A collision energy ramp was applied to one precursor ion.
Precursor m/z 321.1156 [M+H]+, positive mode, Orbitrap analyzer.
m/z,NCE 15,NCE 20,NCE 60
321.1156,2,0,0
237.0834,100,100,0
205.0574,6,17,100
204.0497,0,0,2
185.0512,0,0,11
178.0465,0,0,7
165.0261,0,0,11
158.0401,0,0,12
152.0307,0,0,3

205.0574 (C11H7F2N2+) becomes the base peak at high energy, while 237.0834 (C12H11F2N2O+) holds that role at low energy.
Q: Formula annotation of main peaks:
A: 237.0834 C12H11F2N2O+; 205.0574 C11H7F2N2+; 185.0512 C11H6FN2+; 165.0261 C8H3F2N2+
Q: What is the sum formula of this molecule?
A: C15H14F2N4O2
Q: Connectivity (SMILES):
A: COC1CC(c2nnc(C)o2)N(c2c(F)cc(C#N)cc2F)C1
